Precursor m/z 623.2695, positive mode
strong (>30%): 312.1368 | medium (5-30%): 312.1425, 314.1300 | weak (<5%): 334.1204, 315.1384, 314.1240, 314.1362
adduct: [2M+H]+
neutral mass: 311.1304
formula: C14H21N3O3S
instrument: Bruker timsTOF Pro 2
collision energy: 20 eV
ccs: 232.9
